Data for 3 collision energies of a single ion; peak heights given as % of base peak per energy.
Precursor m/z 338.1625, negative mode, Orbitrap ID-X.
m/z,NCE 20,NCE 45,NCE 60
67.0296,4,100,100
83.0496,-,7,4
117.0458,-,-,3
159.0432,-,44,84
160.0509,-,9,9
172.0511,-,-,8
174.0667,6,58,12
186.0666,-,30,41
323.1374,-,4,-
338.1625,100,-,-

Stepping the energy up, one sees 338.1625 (C18H20N5O2-) lose its lead to 67.0296 (C3H3N2-).
ADDUCT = [M-H]-
FORMULA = C18H21N5O2
SMILES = OC1CC(Cn2ccnc2)CC1Nc1ncnc2c(OC)cccc12
